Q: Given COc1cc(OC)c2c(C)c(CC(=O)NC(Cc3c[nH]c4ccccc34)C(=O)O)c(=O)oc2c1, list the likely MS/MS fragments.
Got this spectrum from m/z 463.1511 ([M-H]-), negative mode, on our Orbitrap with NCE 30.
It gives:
abundant (> 30 %) | 156.045, 203.082 [C11H11N2O2-], 239.082
less abundant (5–30 %) | 82.030 [C4H4NO-], 116.050 [C8H6N-], 122.024, 139.040, 142.066 [C10H8N-], 153.056, 195.092, 196.077, 218.058 [C12H10O4-], 221.071, 233.081 [C13H13O4-], 276.087 [C14H14NO5-], 419.160 [C24H23N2O5-]
